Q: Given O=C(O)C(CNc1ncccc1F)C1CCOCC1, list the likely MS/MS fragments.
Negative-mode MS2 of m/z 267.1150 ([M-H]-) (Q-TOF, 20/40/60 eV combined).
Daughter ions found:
MZ=267.116 I=29 annotation=C13H16FN2O3-; MZ=143.071 I=6 annotation=C7H11O3-; MZ=111.037 I=100 annotation=C5H4FN2-; MZ=91.030 I=9 annotation=C5H3N2-
CCS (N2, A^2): 163.8
